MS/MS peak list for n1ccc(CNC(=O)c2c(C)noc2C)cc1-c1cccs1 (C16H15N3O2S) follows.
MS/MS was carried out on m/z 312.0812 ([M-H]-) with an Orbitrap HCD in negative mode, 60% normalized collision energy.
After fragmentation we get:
peak 41.9980 0.53 <CNO->
peak 55.0183 0.23
peak 65.9979 0.47
peak 69.0340 0.30
peak 96.0448 1.00 <C5H6NO->
peak 123.0193 0.75 <C5H3N2O2->
peak 138.0427 0.88 <C6H6N2O2->
peak 160.0217 0.71 <C9H6NS->
